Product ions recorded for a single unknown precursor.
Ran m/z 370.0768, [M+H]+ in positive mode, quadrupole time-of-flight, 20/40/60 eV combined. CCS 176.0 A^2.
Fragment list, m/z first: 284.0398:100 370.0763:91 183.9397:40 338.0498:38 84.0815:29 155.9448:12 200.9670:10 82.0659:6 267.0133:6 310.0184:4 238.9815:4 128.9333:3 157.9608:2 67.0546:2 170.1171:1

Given [M+H]+, one obtains M = 370.0768 - 1.0073 = 369.0695 Da.
Allowing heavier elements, C15H20BrN3O3 fits at +2.0 ppm (RDBE 7).
Proposed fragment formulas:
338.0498 C14H17BrN3O2+, loss of methanol (CH4O)
284.0398 C11H15BrN3O+, loss of C4H6O2
200.9670 C6H6BrN2O+, loss of C9H15NO2
183.9397 C6H3BrNO+, loss of C9H18N2O2
155.9448 C5H3BrN+, loss of C10H18N2O3
84.0815 C5H10N+, loss of C10H11BrN2O3; tetrahydropyridinium (piperidine type)
82.0659 C5H8N+, loss of C10H13BrN2O3
The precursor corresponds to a C15H20BrN3O3 species with structure COCCC(=O)N1CCC(NC(=O)c2ccncc2Br)CC1.
